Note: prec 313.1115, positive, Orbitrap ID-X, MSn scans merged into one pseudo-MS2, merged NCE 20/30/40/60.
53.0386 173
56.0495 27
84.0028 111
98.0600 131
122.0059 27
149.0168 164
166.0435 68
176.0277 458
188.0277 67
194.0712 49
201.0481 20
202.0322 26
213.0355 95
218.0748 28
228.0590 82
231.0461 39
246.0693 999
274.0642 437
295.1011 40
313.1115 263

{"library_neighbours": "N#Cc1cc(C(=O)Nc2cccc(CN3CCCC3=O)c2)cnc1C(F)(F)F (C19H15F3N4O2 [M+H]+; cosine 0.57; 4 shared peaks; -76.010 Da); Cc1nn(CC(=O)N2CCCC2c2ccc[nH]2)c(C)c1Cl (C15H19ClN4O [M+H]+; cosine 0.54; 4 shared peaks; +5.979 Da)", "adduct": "[M+H]+", "candidate_formulas": "C16H16N4OS (-0.8 ppm), C17H22Cl2O (-1.8 ppm), C7H16F4N4O5 (-4.7 ppm); 25 CHNOPSFCl formulas within 5 ppm", "formula": "C16H16N4OS", "rdbe": "11", "class": "Organoheterocyclic compounds > Pyrazolopyrimidines > Pyrazolo1,5-apyrimidines", "groups": "amide, thiophene, pyrazole, pyrimidine", "name": "N-CYCLOPROPYL-7-ETHYL-2-(THIOPHEN-3-YL)PYRAZOLO[1,5-A]PYRIMIDINE-5-CARBOXAMIDE", "smiles": "c1c(C(=O)NC2CC2)nc2cc(-c3ccsc3)nn2c1CC"}
